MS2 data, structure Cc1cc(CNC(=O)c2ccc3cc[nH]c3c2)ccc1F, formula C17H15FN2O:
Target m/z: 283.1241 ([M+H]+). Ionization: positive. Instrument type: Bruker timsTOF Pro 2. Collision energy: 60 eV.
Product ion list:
abundant (over 30%): [77.0386; 103.0547; 123.0609]
less abundant (5 to 30%): [95.0295; 97.0450; 101.0389; 116.0498]
low abundance (up to 5%): [89.0387; 102.0463; 121.0453; 122.0524]
CCS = 170.3
